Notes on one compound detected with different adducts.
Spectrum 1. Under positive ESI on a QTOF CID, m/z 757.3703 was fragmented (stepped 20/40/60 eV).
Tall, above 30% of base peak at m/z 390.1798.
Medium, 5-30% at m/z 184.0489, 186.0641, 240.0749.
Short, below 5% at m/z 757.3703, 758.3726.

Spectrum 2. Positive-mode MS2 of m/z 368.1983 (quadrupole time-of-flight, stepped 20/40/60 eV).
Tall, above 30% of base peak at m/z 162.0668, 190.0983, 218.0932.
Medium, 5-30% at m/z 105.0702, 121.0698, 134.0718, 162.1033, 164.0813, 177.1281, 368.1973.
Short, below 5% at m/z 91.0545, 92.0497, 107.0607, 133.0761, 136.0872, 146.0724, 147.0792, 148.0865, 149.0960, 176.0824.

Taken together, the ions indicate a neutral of 367.1905 from 757.3703 as [2M+Na]+; 367.1910 from 368.1983 as [M+H]+.
{"formula": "C21H25N3O3", "fragments": "from the [2M+Na]+ precursor, 390.1798 C21H25N3NaO3+; 240.0749 C11H11N3NaO2+; 186.0641 C8H9N3NaO+; 184.0489 C8H7N3NaO+", "smiles": "Cc1ccc(C(C)C)c(OC(C)C(=O)N2CC(=O)Nc3c(C)ccnc32)c1"}
